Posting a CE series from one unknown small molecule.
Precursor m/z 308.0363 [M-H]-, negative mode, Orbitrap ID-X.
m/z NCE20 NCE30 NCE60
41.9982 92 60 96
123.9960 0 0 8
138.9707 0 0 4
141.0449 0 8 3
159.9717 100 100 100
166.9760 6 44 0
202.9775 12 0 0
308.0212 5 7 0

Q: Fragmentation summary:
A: 202.9775 C7H5Cl2N2O-; 41.9982 CNO-
Q: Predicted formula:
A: C14H13Cl2N3O
Q: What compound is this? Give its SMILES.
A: O=C(NCCc1ccncc1)Nc1ccc(Cl)c(Cl)c1
